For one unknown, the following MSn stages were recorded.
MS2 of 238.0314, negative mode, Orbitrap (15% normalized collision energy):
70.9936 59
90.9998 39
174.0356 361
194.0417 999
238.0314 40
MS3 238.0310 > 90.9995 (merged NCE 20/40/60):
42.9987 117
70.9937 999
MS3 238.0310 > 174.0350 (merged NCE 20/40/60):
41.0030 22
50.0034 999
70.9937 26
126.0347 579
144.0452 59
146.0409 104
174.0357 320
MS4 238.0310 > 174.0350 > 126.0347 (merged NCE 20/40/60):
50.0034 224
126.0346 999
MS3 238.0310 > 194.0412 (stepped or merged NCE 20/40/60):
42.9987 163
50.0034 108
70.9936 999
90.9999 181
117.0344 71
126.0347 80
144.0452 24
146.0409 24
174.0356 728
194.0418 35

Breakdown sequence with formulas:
C11H6F2NO3- -(CHFO2)-> C10H5FNO- -(CHFO)-> C9H4N-
C11H6F2NO3- -(CO2)-> C10H6F2NO-
1. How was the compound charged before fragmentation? [M-H]-
2. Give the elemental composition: C11H7F2NO3
3. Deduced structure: O=C(O)c1oc(-c2ccccc2)nc1C(F)F
